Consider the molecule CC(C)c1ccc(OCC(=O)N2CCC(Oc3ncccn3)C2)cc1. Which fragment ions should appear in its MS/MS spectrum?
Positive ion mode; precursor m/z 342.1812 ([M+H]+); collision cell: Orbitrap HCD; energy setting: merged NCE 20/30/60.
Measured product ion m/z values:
69.0569 (11), 70.0649 (46), 79.0538 (12), 91.0538 (32), 93.0695 (18), 97.0393 (30), 107.0487 (40), 111.0675 (11), 121.1008 (11), 137.0957 (13), 147.0913 (32), 149.0959 (100), 204.1020 (14), 218.1540 (94), 246.1489 (98), 342.1807 (19)
